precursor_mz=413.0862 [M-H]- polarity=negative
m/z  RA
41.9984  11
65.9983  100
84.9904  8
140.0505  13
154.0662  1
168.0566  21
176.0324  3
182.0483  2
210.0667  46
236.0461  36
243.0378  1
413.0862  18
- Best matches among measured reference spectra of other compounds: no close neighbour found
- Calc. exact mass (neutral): 414.0940
- What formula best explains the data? C20H13F3N4O3
- Report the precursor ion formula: C20H12F3N4O3-
- Structure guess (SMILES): c1(CC(=O)Nc2ccc(OC(F)(F)F)cc2)nnc(-c2ccc3ncccc3c2)o1
- MS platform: Orbitrap ID-X, MSn scans merged into one pseudo-MS2
- Energy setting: merged NCE 20/30/40/60
